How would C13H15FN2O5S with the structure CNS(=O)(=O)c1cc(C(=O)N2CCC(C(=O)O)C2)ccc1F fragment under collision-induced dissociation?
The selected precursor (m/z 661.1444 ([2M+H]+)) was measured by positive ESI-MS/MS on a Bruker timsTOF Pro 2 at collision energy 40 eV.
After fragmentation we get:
30-100%: [331.0758]
5-30%: [216.0116]
0-5%: [98.0618]
Collision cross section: 230.3
